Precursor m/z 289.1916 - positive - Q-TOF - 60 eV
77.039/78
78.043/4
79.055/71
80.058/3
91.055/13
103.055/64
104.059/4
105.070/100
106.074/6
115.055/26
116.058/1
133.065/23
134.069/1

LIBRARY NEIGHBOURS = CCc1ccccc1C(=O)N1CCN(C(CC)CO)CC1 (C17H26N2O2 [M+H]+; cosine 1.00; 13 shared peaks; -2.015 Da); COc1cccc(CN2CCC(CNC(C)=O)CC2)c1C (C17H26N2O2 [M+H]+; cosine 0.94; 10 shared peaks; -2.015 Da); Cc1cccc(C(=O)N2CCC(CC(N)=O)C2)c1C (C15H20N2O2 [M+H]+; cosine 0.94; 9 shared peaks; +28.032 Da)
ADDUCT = [M+H]+
FORMULA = C17H24N2O2
DIAGNOSTIC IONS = 91.055 = benzyl/tropylium; 77.039 = phenyl
RDBE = 7
NAME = 2-[1-(2-ethylbenzoyl)azepan-4-yl]acetamide
SMILES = c1ccc(CC)c(C(=O)N2CCCC(CC(N)=O)CC2)c1
